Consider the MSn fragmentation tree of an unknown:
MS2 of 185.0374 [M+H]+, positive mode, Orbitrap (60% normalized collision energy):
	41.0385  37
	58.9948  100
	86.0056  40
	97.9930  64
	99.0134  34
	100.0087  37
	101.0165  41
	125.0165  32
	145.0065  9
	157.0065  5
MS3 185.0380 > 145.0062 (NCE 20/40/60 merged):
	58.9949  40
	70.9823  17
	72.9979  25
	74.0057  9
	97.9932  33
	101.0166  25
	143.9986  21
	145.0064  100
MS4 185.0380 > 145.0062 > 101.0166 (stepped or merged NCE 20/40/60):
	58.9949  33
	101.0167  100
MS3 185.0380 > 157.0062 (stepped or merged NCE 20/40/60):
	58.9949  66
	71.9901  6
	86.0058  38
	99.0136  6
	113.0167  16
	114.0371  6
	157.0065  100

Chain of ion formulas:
C7H9N2O2S+ -(C3H4)-> C4H5N2O2S+ -(CO2)-> C3H5N2S+
C7H9N2O2S+ -(C2H4)-> C5H5N2O2S+
What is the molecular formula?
C7H8N2O2S
Structure, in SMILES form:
O=C(O)c1cnc(NC2CC2)s1
Compound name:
2-(cyclopropylamino)-1,3-thiazole-5-carboxylic acid
